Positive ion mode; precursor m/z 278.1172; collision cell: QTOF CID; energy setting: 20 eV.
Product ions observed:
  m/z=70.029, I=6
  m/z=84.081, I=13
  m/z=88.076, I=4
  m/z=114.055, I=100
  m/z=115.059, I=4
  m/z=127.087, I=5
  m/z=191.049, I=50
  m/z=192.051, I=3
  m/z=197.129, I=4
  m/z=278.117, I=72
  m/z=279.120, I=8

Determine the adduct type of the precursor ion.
[M+H]+
Neutral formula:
C10H19N3O4S
Compound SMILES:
NS(=O)(=O)C1CCCN(C(=O)N2CCOCC2)C1
